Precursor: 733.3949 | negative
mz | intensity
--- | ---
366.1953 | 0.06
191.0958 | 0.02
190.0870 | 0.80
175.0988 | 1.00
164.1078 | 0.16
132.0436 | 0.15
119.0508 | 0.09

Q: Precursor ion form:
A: [2M-H]-
Q: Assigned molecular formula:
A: C20H25N5O2
Q: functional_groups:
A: phenol, urea, benzene ring, pyridine, pyrazole
Q: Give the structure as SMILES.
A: CC(CCc1ccc(O)cc1)NC(=O)Nc1cnc2c(cnn2C(C)C)c1
Q: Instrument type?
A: Bruker timsTOF Pro 2
Q: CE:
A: 60 eV
Q: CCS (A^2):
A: 273.3
